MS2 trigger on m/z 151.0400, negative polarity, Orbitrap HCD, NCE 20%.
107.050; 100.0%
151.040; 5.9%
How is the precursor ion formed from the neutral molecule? [M-H]-. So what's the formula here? C8H8O3. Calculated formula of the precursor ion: C8H7O3-.
